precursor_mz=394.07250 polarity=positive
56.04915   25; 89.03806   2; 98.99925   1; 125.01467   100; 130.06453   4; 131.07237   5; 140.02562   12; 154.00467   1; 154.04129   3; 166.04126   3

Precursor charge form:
[M+H]+
Formulas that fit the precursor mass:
C14H20NO8PS (+1.3 ppm), C18H17Cl2N3O3 (+1.3 ppm), C25H15NS2 (+1.6 ppm), C15H13F2N7S2 (+2.6 ppm), C11H19ClF2N3O6P (-4.0 ppm); 89 CHNOPSFCl formulas within 5 ppm
Give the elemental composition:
C18H17Cl2N3O3
Top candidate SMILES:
Clc1ccc(CNC(=O)NCC2CN(c3ccc(Cl)cc3)C(=O)O2)cc1
Instrument:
Orbitrap ID-X
Which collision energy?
NCE 60%
